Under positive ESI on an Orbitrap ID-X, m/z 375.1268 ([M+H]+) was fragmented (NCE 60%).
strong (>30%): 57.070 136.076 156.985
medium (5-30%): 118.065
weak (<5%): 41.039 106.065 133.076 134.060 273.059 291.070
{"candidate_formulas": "C20H20ClFN2O2 (-0.6 ppm), C12H24ClFN4O4S (+1.2 ppm), C20H22O5S (+1.9 ppm), C16H22O10 (-4.7 ppm); 62 CHNOPSFCl formulas within 5 ppm", "formula": "C20H20ClFN2O2", "fragments": "291.070 C15H13ClFN2O+; 156.985 C7H3ClFO+; 134.060 C8H8NO+; 133.076 C8H9N2+; 118.065 C8H8N+; 57.070 C4H9+", "diagnostic_ions": "57.070 = butyl cation", "rdbe": "11", "groups": "amide, benzene ring, aryl fluoride, aryl chloride", "smiles": "c1(NC(=O)c2ccc(F)cc2Cl)ccc2c(c1)N(C(=O)C(C)(C)C)CC2"}
